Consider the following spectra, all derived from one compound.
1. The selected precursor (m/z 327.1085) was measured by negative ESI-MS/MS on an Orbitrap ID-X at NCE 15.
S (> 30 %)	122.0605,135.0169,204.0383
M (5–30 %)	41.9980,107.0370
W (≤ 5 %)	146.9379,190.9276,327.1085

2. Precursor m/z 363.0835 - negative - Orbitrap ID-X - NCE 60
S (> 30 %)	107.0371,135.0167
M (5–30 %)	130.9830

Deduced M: 328.1158 from 327.1085 as [M-H]-; 328.1141 from 363.0835 as [M+Cl]-.
Write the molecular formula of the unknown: C14H15F3N4O2
Assign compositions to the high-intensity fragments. from the [M-H]- precursor, 135.0169 C4H2F3N2-; 122.0605 C7H8NO-; 41.9980 CNO-
Structure, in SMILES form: COc1cccc(NC(=O)NCCn2ccc(C(F)(F)F)n2)c1
